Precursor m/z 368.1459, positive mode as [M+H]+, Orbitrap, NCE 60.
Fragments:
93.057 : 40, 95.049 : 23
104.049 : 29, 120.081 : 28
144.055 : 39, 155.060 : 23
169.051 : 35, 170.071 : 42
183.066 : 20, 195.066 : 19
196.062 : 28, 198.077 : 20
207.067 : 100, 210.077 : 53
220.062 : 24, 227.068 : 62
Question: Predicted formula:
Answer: C17H17N7O3
Question: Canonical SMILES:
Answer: CCOC(=O)Cc1nnc2c(N(CC)c3ccccc3)nc3nonc3n12
Question: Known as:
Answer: Furazano[3,4-b]1,2,4-triazolo[4,3-d]pyrazine, 5-ethoxycarbonylmethyl-8-ethyl(phenyl)amino-
